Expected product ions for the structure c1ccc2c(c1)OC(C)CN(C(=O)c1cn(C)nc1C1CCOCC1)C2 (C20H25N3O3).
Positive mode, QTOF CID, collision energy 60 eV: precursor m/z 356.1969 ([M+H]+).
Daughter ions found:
77.039 49 C6H5+
79.055 48 C6H7+
80.050 28 C5H6N+
94.065 43 C6H8N+
95.061 50 C5H7N2+
106.066 88 C7H8N+
119.062 19 C7H7N2+
120.081 22 C8H10N+
121.077 49 C7H9N2+
123.056 66 C6H7N2O+
131.061 27 C8H7N2+
132.069 80 C8H8N2+
133.076 25 C8H9N2+
135.056 16 C7H7N2O+
135.092 28 C8H11N2+
137.108 21 C8H13N2+
147.092 100 C9H11N2+
149.071 38 C8H9N2O+
175.088 15 C10H11N2O+
